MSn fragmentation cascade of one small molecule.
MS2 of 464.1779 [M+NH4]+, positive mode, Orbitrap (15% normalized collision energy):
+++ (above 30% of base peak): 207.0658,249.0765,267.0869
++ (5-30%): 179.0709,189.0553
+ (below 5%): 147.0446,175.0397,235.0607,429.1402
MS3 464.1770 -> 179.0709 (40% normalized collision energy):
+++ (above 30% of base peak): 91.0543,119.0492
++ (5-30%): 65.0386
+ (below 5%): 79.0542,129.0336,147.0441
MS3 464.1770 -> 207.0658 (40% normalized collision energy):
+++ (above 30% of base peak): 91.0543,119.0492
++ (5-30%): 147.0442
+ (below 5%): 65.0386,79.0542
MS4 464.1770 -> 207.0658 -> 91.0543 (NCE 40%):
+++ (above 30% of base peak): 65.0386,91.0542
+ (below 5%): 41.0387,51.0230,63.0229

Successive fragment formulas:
C19H30NO12+ -(C9H19NO9)-> C10H11O3+
C19H30NO12+ -(C8H19NO8)-> C11H11O4+ -(C4H4O4)-> C7H7+
1. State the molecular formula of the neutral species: C19H26O12
2. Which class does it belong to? Terpene glycosides
3. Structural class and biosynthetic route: Terpenoids > Monoterpenoids
4. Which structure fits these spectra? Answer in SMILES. COC(=O)C1=COC(OC2OC(CO)C(O)C(O)C2O)C2C(COC(C)=O)=CC(O)C12
5. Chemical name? Daphylloside
